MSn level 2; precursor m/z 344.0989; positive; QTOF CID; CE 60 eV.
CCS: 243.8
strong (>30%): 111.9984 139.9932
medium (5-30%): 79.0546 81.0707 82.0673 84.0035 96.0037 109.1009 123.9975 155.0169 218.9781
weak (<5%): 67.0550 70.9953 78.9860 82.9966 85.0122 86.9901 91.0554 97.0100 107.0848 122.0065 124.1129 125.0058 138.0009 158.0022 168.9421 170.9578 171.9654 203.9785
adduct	[M+H]+
formula	C15H21NO4S2
smiles	COC(=O)c1scc(C)c1S(=O)(=O)NCCC1=CCCCC1
